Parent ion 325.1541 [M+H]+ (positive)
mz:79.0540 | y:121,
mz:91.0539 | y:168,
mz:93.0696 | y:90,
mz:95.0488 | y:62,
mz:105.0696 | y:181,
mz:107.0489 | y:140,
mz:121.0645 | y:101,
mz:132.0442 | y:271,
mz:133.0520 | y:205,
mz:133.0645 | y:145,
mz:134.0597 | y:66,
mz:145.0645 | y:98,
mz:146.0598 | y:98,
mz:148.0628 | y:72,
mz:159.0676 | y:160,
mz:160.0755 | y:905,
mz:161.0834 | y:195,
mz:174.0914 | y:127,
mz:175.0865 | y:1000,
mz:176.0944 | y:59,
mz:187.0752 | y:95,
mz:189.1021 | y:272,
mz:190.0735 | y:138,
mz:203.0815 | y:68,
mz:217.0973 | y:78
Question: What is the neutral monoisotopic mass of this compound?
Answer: 324.1474
Question: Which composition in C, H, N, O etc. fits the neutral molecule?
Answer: C19H20N2O3
Question: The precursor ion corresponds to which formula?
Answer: C19H21N2O3+
Question: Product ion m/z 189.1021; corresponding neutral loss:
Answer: C8H8O2
Question: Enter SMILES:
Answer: N(NC(=O)COc1ccc(C)cc1)=C1CCOc2c(C)cccc21
Question: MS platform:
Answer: Orbitrap ID-X
Question: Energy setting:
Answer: NCE 60%
